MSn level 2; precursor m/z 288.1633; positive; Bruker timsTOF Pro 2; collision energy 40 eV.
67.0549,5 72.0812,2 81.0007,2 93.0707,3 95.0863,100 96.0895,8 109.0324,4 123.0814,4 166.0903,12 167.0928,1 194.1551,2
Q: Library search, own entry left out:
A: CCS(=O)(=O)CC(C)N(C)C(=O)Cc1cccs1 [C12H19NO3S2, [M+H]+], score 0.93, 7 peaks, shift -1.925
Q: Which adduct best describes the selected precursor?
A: [M+H]+
Q: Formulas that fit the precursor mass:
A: C14H25NO3S (+1.8 ppm), C10H24F2N3O2P (-4.9 ppm), C11H24ClF2N3O (-5.5 ppm); 11 CHNOPSFCl formulas within 10 ppm
Q: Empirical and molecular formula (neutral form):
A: C14H25NO3S
Q: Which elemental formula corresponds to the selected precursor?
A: C14H26NO3S+
Q: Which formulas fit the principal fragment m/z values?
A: 166.0903 C6H16NO2S+, 123.0814 C8H11O+, 109.0324 C3H9O2S+, 95.0863 C7H11+, 67.0549 C5H7+
Q: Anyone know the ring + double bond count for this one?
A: 3
Q: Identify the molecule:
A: N-[1-(ethanesulfonyl)propan-2-yl]-N-methylbicyclo[2.2.1]heptane-2-carboxamide
Q: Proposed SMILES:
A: O=S(=O)(CC)CC(C)N(C)C(=O)C1CC2CCC1C2
